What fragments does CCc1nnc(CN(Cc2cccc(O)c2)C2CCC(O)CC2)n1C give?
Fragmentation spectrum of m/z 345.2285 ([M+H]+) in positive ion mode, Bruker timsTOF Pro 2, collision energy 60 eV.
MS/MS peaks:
tall (> 30 %): 107.0495
medium (5–30 %): 77.0391 / 79.0548 / 81.0704
